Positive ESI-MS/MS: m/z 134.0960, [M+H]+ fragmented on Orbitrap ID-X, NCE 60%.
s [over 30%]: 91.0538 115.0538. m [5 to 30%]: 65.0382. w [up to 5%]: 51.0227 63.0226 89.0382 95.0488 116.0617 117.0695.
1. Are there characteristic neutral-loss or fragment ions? 91.0538 = benzyl/tropylium
2. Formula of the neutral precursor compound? C9H11N
3. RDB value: 5
4. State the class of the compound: Organic nitrogen compounds > Organonitrogen compounds > Amines
5. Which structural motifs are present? primary amine, benzene ring
6. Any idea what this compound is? tranylcypromine
7. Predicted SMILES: NC1CC1c1ccccc1
